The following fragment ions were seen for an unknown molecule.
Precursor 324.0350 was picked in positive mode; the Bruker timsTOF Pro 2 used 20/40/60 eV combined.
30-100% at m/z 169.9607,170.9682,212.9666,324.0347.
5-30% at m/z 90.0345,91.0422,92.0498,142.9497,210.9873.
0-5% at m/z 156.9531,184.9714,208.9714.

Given [M+H]+, one obtains M = 324.0350 - 1.0073 = 323.0277 Da.
Elemental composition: C13H14BrN3O2, +2.4 ppm, RDBE 8.
Interpreting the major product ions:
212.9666 C7H6BrN2O+, loss of C6H9NO
170.9682 C6H6BrN+, loss of C7H9N2O2
169.9607 C6H5BrN+, loss of C7H10N2O2
156.9531 C5H4BrN+, loss of C8H11N2O2
92.0498 C6H6N+, loss of C7H9BrN2O2
91.0422 C6H5N+, loss of C7H10BrN2O2
90.0345 C6H4N+, loss of C7H11BrN2O2
Suggested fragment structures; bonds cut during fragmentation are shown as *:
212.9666 *C(=O)NCc1cncc(Br)c1
170.9682 *Cc1cncc(Br)c1
169.9607 *Cc1cncc(Br)c1
156.9531 *c1cncc(Br)c1
Match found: C13H14BrN3O2 / CCCc1cc(C(=O)NCc2cncc(Br)c2)no1
